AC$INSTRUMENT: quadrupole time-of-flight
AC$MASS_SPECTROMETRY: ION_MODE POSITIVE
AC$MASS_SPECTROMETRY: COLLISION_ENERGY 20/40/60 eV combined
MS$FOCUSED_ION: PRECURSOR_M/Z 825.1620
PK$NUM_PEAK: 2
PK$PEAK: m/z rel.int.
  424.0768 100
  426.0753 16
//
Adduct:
[2M+Na]+
Give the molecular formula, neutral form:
C19H19N3O3S2
